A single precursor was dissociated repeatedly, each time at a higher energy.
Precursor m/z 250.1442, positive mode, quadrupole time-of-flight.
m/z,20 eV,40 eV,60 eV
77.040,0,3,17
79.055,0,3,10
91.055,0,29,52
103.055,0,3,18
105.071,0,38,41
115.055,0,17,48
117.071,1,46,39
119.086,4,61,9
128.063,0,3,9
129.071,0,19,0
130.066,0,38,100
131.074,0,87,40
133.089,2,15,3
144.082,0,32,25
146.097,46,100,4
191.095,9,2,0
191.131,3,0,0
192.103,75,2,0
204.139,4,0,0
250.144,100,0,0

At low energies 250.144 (C14H20NO3+) dominates the spectrum; 130.066 (C9H8N+) does so at high energies.
- Fragmented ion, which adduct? [M+H]+
- Which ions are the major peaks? 192.103 C11H14NO2+; 146.097 C10H12N+; 144.082 C10H10N+; 133.089 C9H11N+; 131.074 C9H9N+; 130.066 C9H8N+; 129.071 C10H9+; 119.086 C9H11+
- Based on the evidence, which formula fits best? C14H19NO3
- Please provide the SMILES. Cc1ccccc1C1CN(CC(=O)O)C(C)CO1
